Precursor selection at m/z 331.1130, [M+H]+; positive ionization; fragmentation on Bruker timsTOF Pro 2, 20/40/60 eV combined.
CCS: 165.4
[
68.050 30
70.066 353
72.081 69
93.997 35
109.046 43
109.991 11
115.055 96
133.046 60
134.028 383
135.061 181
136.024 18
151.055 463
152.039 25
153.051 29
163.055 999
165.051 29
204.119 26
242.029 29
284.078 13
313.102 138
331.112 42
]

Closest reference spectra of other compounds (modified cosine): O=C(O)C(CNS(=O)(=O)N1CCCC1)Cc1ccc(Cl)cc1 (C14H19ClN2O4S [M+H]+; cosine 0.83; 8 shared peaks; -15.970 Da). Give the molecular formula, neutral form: C14H19FN2O4S. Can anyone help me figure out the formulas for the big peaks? 163.055 C10H8FO+, 151.055 C9H8FO+, 134.028 C4H8NO2S+. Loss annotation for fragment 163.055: C4H12N2O3S. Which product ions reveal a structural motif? 109.046 = fluorobenzyl; 70.066 = pyrrolinium (proline/pyrrolidine immonium). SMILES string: O=C(O)C(CNS(=O)(=O)N1CCCC1)Cc1cccc(F)c1.
